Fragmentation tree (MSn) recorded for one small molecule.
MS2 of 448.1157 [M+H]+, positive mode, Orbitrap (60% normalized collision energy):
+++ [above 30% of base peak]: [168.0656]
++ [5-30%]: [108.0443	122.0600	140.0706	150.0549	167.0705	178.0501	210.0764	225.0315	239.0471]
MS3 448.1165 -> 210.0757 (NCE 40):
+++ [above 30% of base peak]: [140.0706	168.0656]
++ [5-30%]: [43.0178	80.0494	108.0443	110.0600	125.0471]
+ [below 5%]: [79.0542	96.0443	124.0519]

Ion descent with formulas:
C22H23ClNO7+ -(C12H11ClO3)-> C10H12NO4+
From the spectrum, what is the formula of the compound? C22H22ClNO7
Give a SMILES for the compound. COc1c(OC)cc(NC(=O)COc2cc3oc(=O)c(C)c(C)c3cc2Cl)cc1OC
